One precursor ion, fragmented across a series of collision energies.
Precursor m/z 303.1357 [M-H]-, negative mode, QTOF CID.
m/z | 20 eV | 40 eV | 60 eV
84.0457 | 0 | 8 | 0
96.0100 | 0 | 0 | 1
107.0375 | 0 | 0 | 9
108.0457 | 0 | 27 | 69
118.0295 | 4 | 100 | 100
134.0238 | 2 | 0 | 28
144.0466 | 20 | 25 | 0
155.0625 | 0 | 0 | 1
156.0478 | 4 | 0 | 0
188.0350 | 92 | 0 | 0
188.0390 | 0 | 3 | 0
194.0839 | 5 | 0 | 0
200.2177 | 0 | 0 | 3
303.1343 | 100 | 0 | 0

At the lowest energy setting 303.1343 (C16H19N2O4-) is the base peak; at the highest, 118.0295 (C7H4NO-) is.
Major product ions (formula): 188.0350 C10H6NO3-; 144.0466 C9H6NO-; 134.0238 C7H4NO2-; 118.0295 C7H4NO-; 108.0457 C6H6NO-. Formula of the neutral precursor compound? C16H20N2O4. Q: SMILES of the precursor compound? CC1(C)CN(C(=O)CC2Oc3ccccc3NC2=O)CC1O.
